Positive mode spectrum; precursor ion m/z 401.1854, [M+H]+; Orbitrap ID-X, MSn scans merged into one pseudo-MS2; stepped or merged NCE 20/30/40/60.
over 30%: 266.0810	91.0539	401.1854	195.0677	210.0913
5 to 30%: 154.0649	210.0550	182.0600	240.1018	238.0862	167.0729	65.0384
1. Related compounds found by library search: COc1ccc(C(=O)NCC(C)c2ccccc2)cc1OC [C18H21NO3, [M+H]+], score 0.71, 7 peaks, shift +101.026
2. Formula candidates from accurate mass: C16H34FN2O2PS2 (-0.5 ppm), C15H30F2N4O2S2 (+0.7 ppm), C25H24N2O3 (-1.4 ppm); 55 CHNOPSFCl formulas within 5 ppm
3. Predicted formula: C25H24N2O3
4. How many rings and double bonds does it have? 15
5. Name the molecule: 10-ETHYL-11-OXO-N-(2-PHENYLPROPYL)-10,11-DIHYDRODIBENZO[B,F][1,4]OXAZEPINE-8-CARBOXAMIDE
6. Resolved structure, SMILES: c12ccccc1Oc1ccc(C(=O)NCC(C)c3ccccc3)cc1N(CC)C2=O
